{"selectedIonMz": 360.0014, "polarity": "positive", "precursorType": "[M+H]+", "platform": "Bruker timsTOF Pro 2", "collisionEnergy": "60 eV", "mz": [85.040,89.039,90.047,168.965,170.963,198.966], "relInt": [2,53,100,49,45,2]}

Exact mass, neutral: 358.9939. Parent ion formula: C12H15BrN3O3S+. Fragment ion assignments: 168.965 C7H6Br+; 90.047 C7H6+; 89.039 C7H5+. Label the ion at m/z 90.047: C7H6+. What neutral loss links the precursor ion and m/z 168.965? C5H9N3O3S. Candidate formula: C12H14BrN3O3S. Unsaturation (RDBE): 7. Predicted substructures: sulfonamide, benzene ring, aryl bromide. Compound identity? 4-bromo-3-methyl-N-[1-(3-methyl-1,2,4-oxadiazol-5-yl)ethyl]benzene-1-sulfonamide. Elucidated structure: Cc1noc(C(C)NS(=O)(=O)c2ccc(Br)c(C)c2)n1.
